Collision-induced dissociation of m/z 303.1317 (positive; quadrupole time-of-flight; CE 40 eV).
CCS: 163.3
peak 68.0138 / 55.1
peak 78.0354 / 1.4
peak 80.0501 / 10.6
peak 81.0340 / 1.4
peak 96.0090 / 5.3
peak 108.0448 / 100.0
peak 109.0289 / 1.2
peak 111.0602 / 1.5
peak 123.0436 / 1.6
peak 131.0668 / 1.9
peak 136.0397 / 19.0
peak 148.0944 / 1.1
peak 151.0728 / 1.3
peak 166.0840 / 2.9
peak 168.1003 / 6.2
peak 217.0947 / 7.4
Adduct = [M+H]+
Neutral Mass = 302.1242
Formula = C14H17F3N2O2
Precursor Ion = C14H18F3N2O2+
Fragments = 217.0947 C10H12F3N2+; 168.1003 C7H13F3N+; 136.0397 C7H6NO2+; 108.0448 C6H6NO+; 96.0090 C4H2NO2+
Smiles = o1cc(C(=O)N2CCCC(CC(F)(F)F)C2)c(C2CC2)n1
